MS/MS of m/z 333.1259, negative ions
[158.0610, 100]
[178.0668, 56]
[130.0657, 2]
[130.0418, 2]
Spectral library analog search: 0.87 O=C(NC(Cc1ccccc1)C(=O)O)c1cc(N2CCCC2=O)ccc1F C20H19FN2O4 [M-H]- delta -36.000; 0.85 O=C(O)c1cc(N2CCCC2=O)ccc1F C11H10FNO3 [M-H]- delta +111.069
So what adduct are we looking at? [M-H]-
Formulas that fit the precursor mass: C17H19FN2O4 (+0.9 ppm), C17H22ClF3O (+6.1 ppm), C16H22F3O2P (+6.7 ppm), C12H17F3N6O2 (-10.0 ppm); 64 CHNOPSFCl formulas within 10 ppm
Which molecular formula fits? C17H19FN2O4
Which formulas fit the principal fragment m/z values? 178.0668 C10H9FNO-, 158.0610 C10H8NO-
RDBE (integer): 9
Identify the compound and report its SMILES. CC(NC(=O)c1cc(N2CCCC2=O)ccc1F)(C(=O)O)C1CC1
Which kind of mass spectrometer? Bruker timsTOF Pro 2
Which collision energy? 40 eV
CCS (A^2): 184.6
